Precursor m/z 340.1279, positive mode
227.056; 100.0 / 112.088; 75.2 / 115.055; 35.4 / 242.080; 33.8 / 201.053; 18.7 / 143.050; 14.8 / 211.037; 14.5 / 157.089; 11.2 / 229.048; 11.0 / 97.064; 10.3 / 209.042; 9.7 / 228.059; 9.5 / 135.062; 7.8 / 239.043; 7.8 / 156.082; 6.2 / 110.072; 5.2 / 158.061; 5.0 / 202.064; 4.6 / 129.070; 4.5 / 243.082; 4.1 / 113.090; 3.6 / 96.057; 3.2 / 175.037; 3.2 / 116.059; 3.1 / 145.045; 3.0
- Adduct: [M+H]+
- Mass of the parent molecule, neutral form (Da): 339.1195
- Formulas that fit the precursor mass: C13H18ClN7O2 (-1.3 ppm), C12H22ClN3O6 (+2.7 ppm), C10H18F5N3O4 (-3.3 ppm), C16H16F3N3O2 (+3.4 ppm), C21H16F3N (-8.4 ppm); 62 CHNOPSFCl formulas within 10 ppm
- From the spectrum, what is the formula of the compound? C16H16F3N3O2
- Label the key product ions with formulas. 242.080 C12H11F3NO+; 227.056 C11H8F3NO+; 211.037 C11H6F3O+; 201.053 C10H8F3O+; 112.088 C5H10N3+
- Structure, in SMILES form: CN(C(=O)C1CC1c1ccc(OC(F)(F)F)cc1)c1ccnn1C
- MS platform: Bruker timsTOF Pro 2
- CE: 40 eV
